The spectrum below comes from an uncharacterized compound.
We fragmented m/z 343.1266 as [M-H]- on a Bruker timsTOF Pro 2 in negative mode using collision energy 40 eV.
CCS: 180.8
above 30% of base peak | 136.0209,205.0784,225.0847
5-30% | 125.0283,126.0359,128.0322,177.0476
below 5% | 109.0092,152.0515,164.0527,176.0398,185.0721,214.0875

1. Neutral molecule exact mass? 344.1336
2. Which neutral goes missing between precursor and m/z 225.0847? C8H6O
3. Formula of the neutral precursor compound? C19H18F2N2O2
4. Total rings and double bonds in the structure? 11
5. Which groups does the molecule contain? amide; benzene ring; pyrrolidine; aryl fluoride
6. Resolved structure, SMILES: O=C(Nc1cc(F)ccc1F)C1CCCN1C(=O)Cc1ccccc1
